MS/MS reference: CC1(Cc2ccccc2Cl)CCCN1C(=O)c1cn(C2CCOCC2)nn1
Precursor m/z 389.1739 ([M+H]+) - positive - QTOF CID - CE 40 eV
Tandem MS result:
strong (>30%): 125.016 [C7H6Cl+] 151.032 [C9H8Cl+]
medium (5-30%): 81.071 [C6H9+] 83.050 [C5H7O+] 85.066 [C5H9O+] 139.032 [C8H8Cl+] 154.087 165.047 [C10H10Cl+] 180.077 [C8H10N3O2+] 193.079 [C12H14Cl+] 208.090 [C12H15ClN+] 210.106 [C12H17ClN+]
